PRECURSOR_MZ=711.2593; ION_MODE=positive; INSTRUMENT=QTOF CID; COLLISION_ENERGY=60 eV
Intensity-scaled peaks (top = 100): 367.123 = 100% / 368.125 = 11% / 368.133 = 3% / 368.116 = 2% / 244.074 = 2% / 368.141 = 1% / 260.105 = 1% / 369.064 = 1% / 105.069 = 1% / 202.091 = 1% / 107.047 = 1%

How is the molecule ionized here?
[2M+Na]+
Neutral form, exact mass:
344.1348
Formula:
C16H19F3N2O3
Degrees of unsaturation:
7
What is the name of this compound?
(2R)-5-oxo-N-{2-[2-(trifluoromethyl)phenoxy]butyl}pyrrolidine-2-carboxamide
Which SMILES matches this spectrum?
CCC(CNC(=O)C1CCC(=O)N1)Oc1ccccc1C(F)(F)F
